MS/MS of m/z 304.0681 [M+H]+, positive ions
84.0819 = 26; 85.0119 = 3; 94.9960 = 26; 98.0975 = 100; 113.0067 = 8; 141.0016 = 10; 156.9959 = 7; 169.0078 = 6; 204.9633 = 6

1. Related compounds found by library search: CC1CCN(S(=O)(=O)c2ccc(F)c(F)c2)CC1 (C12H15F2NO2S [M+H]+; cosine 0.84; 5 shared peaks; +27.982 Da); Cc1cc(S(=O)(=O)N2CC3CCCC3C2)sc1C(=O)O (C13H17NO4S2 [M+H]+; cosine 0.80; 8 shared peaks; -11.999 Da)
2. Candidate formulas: C13H5N9O (-2.9 ppm), C12H17NO4S2 (+3.0 ppm), C12H9F4N3O2 (-7.5 ppm); 53 CHNOPSFCl formulas within 10 ppm
3. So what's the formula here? C12H17NO4S2
4. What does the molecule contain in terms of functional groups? carboxylic acid; sulfonamide; piperidine; thiophene
5. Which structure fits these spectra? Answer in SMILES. Cc1cc(S(=O)(=O)N2CCC(C)CC2)sc1C(=O)O
6. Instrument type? Bruker timsTOF Pro 2
7. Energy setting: 40 eV
8. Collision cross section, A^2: 163.8
